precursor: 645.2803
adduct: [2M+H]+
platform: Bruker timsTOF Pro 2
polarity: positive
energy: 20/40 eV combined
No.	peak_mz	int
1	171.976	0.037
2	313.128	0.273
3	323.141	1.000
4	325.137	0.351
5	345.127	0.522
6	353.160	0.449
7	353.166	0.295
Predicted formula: C16H22N2O3S
Which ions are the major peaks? 323.141 C16H23N2O3S+
